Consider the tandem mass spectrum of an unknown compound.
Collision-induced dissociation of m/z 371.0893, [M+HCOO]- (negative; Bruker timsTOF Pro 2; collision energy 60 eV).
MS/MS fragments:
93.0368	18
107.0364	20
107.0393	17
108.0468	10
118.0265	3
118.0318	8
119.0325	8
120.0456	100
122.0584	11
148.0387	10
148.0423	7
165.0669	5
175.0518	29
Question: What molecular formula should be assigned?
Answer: C15H16F2N2O2S
Question: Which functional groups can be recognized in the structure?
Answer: amide; aniline nitrogen; benzene ring; thiophene
Question: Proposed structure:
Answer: O=C(CNc1ccccc1OC(F)F)NCCc1cccs1
